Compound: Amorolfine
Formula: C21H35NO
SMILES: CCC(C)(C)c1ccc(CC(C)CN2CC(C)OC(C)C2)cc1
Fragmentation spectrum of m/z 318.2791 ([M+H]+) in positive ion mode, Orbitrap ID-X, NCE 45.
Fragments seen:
41.039 (46), 43.054 (70), 71.086 (359), 72.081 (39), 91.054 (78), 98.097 (410), 102.091 (30), 105.070 (304), 116.107 (361), 119.086 (81), 130.123 (516), 132.094 (91), 133.101 (35), 161.133 (999), 203.180 (37), 318.280 (243)
